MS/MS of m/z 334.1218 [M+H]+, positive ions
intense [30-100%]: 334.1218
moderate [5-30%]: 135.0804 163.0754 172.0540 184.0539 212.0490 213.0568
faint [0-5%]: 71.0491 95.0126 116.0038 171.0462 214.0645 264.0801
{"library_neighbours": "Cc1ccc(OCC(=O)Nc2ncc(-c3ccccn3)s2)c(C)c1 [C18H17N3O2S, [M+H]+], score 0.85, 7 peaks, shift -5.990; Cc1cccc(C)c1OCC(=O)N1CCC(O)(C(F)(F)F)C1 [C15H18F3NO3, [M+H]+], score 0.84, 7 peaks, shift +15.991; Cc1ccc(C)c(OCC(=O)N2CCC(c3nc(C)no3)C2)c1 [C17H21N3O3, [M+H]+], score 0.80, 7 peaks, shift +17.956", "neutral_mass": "333.1147", "formula": "C16H19N3O3S", "smiles": "Cc1cccc(C)c1OCC(=O)Nc1nnc(C2CCCO2)s1", "instrument": "Orbitrap ID-X", "collision_energy": "NCE 20"}
